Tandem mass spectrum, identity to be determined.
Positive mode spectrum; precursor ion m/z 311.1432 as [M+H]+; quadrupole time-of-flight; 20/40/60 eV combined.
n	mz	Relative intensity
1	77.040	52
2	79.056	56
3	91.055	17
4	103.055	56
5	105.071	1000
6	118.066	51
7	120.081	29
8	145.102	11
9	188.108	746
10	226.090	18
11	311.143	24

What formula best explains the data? C15H22N2O3S
What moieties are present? lactam, sulfonamide, benzene ring
Proposed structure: CCCS(=O)(=O)NCc1ccccc1CN1CCCC1=O
